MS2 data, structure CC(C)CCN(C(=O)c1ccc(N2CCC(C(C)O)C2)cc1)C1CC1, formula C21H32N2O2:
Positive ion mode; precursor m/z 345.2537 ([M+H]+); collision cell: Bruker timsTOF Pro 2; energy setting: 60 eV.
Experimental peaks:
high [> 30 %]: 130.066 [C9H8N+] 131.073 [C9H9N+] 144.081 [C10H10N+] 145.088 [C10H11N+] 146.096 [C10H12N+] 218.118 [C13H16NO2+] | mid [5–30 %]: 104.050 [C7H6N+] 132.045 [C8H6NO+] 143.073 [C10H9N+] 156.081 [C11H10N+] 157.088 [C11H11N+]
